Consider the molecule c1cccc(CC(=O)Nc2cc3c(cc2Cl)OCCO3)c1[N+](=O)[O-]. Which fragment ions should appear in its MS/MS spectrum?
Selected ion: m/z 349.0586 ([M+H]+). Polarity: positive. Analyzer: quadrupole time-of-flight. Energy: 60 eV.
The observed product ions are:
185.0246 / 82
184.0175 / 29
158.0011 / 25
151.0626 / 111
150.0575 / 28
136.0398 / 122
128.9981 / 511
105.0339 / 53
101.0028 / 34
95.0365 / 118
94.0289 / 610
92.0499 / 40
78.0467 / 999
77.0385 / 99
65.0384 / 31
CCS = 175.8
